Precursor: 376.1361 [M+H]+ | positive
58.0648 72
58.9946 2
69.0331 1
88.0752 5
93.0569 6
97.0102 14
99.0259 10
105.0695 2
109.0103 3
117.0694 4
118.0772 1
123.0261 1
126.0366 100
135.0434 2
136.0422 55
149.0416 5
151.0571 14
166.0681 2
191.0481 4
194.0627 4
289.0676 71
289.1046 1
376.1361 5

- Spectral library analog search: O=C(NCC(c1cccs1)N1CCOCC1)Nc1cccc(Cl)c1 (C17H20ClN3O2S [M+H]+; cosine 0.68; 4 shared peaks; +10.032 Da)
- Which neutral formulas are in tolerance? C15H25N3O4S2 (+0.5 ppm), C12H21ClF3N5O3 (+0.9 ppm), C18H21F4NOS (+2.2 ppm), C10H26ClN7O2S2 (+2.7 ppm), C20H22FNO3S (-4.3 ppm); 46 CHNOPSFCl formulas within 5 ppm
- Formula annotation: C15H25N3O4S2
- Which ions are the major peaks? 289.0676 C11H17N2O3S2+, 126.0366 C6H8NS+, 58.0648 C3H8N+
- Name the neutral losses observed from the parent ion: C4H9NO (morpholine) to 289.0676
- What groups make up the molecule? amide; tertiary amine; sulfonamide; morpholine; thiophene
- Give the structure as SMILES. CC(C)(NS(C)(=O)=O)C(=O)NCC(c1cccs1)N1CCOCC1
- Which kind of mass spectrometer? Orbitrap ID-X
- Collision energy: stepped or merged NCE 20/30/60
